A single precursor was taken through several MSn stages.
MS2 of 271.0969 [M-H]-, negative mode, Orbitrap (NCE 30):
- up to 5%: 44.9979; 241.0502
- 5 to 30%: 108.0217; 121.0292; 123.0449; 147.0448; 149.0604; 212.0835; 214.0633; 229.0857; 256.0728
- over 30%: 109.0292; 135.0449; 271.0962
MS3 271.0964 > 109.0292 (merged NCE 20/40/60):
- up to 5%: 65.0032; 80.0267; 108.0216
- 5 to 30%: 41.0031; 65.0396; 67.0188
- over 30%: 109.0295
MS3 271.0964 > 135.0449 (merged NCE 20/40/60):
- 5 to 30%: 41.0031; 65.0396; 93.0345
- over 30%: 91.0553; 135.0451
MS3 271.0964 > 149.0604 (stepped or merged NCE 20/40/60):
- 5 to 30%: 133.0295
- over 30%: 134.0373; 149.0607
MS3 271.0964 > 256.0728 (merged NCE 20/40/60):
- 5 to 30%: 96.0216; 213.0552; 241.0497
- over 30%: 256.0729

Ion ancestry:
C16H15O4- -(C10H10O2)-> C6H5O2-
C16H15O4- -(C8H8O2)-> C8H7O2-
C16H15O4- -(C7H6O2)-> C9H9O2-
C16H15O4- -(CH3)-> C15H12O4-
Molecular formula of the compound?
C16H16O4
SMILES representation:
COc1ccc(C2COc3cc(O)ccc3C2)c(O)c1
What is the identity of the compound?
(-)-Vestitol
Q: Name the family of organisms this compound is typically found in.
Fabaceae
